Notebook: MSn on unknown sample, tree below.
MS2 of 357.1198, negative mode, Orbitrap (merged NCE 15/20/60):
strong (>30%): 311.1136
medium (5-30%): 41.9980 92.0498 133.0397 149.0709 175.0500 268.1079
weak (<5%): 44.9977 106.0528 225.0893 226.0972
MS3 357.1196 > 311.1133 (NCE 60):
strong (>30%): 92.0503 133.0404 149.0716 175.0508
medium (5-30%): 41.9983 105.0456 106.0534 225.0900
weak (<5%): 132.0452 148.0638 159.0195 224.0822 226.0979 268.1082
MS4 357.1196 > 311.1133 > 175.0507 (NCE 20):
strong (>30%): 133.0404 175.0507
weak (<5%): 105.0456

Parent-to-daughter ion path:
C17H17N4O5- -(CH2O2)-> C16H15N4O3- -(C7H8N2O)-> C9H7N2O2-
1. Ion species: [M+HCOO]-
2. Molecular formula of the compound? C16H16N4O3
3. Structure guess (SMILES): O=C(N)Nc1ccc(C(=O)Nc2ccc(NC(C)=O)cc2)cc1
